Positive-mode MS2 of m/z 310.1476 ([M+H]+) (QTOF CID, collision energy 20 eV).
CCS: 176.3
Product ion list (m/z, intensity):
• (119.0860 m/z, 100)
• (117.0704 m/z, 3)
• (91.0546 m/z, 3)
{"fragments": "119.0860 C9H11+; 117.0704 C9H9+", "diagnostic_ions": "91.0546 = benzyl/tropylium", "formula": "C16H23NO3S", "rdbe": "6", "groups": "amide; sulfone; benzene ring", "smiles": "CCc1ccccc1CNC(=O)CS(=O)(=O)C1CCCC1"}
